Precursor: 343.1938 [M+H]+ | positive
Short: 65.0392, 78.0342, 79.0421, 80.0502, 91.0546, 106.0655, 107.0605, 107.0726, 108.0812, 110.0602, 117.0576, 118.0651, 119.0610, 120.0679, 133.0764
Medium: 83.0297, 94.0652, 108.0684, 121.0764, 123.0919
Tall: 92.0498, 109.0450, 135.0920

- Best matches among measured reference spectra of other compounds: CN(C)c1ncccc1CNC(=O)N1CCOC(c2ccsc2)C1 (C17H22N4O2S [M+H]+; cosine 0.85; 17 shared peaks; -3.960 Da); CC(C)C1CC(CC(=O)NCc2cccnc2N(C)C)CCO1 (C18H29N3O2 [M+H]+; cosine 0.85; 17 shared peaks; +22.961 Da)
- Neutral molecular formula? C19H23FN4O
- What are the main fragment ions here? 135.0920 C8H11N2+; 123.0919 C7H11N2+; 109.0450 C7H6F+; 108.0684 C6H8N2+; 92.0498 C6H6N+
- Signature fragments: 109.0450 = fluorobenzyl, 91.0546 = benzyl/tropylium
- Give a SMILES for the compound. CN(C)c1ncccc1CNC(=O)N(Cc1ccccc1F)C1CC1
- Instrument: Bruker timsTOF Pro 2
- Energy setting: 60 eV
- Collision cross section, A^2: 179.3
